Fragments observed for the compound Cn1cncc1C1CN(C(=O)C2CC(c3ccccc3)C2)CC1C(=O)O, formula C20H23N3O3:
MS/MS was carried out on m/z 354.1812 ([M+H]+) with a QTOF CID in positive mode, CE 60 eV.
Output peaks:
strong (>30%): 91.055 107.061 121.076 122.084 123.091 135.092 153.066 196.109
